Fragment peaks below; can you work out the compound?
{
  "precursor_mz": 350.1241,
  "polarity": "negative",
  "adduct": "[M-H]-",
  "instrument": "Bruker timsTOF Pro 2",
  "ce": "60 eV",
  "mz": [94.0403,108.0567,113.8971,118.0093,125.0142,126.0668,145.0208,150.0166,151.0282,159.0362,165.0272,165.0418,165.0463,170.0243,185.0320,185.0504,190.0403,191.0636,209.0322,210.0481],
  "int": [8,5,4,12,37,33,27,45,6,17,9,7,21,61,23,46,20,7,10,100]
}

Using [M-H]-, the arithmetic 350.1241 + 1.0073 gives 351.1314 Da for M.
65 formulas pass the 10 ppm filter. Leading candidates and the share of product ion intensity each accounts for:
C16H16F3N5O +1.9 ppm, 95%
C12H18N9O2P -2.1 ppm, 91%
C18H22FNO3S +2.7 ppm, 93%
C10H21N7O5S -3.2 ppm, 88%
Fragment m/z 94.0403 (C4H4N3-) is derivable from C16H16F3N5O only; C18H22FNO3S lacks the atoms for it.
Most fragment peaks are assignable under C16H16F3N5O, so it is kept (+1.9 ppm, RDBE 10).
Identify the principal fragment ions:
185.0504 C11H6FN2-, loss of C5H9F2N3O
185.0320 C8H4F3N2-, loss of C8H11N3O
170.0243 C8H3F3N-, loss of C8H12N4O
159.0362 C9H4FN2-, loss of C7H11F2N3O
150.0166 C8H2F2N-, loss of C8H13FN4O
145.0208 C8H2FN2-, loss of C8H13F2N3O
126.0668 C5H8N3O-, loss of C11H7F3N2
Pieces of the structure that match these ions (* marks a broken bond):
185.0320 *Nc1cc(C#N)ccc1C(F)(F)F
170.0243 *c1cc(C#N)ccc1C(F)(F)F
Assigned: 3-{[2-(methoxymethyl)-5H,6H,7H,8H-[1,2,4]triazolo[1,5-a]pyridin-6-yl]amino}-4-(trifluoromethyl)benzonitrile / C16H16F3N5O / COCc1nc2n(n1)CC(Nc1cc(C#N)ccc1C(F)(F)F)CC2
Be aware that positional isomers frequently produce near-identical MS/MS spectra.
